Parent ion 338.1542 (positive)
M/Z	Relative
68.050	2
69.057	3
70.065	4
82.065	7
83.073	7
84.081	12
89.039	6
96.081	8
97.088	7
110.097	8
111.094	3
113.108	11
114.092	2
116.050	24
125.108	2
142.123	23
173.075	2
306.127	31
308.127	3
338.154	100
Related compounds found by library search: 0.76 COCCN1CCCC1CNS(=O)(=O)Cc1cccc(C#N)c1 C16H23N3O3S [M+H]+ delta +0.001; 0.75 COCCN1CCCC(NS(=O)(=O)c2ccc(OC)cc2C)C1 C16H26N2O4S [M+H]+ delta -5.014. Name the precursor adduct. [M+H]+. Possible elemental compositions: C9H23N9OS2 (+0.7 ppm), C13H24FN3O4S (-0.7 ppm), C16H23N3O3S (+2.7 ppm), C19H19F4N (+4.6 ppm), C13H21F2N3O5 (+5.9 ppm); 47 CHNOPSFCl formulas within 10 ppm. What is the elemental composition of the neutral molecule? C16H23N3O3S. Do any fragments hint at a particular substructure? 84.081 = tetrahydropyridinium (piperidine type). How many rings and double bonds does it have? 7. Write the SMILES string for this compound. COCCN1CCCC(NS(=O)(=O)Cc2cccc(C#N)c2)C1. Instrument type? Bruker timsTOF Pro 2. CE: 20/40/60 eV combined. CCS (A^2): 175.2.
